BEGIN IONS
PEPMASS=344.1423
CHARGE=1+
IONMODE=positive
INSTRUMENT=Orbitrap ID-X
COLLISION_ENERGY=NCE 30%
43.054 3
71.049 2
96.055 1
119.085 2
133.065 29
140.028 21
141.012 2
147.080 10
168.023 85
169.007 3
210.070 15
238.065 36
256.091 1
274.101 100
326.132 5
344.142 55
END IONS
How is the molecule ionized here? [M+H]+
Monoisotopic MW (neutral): 343.1354
Parent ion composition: C18H22N3O2S+
Which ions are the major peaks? 274.101 C14H16N3OS+; 238.065 C10H12N3O2S+; 168.023 C6H6N3OS+; 140.028 C5H6N3S+; 133.065 C9H9O+
Give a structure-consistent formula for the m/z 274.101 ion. C14H16N3OS+
Fragment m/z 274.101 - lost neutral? C4H6O
Neutral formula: C18H21N3O2S
What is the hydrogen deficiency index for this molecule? 10
functional_groups: amide, ketone, thioether, benzene ring
Best-matching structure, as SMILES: Cc1ccc(C(=O)CSc2ccc(NC(=O)C(C)C)nn2)c(C)c1
